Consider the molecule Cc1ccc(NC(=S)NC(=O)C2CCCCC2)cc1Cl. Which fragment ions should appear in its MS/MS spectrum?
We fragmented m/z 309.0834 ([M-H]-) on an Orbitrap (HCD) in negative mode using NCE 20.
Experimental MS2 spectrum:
idx;m/z;abundance
1;126.092;1.000
2;250.100;0.127
3;309.082;0.102
4;165.022;0.098
5;57.975;0.089
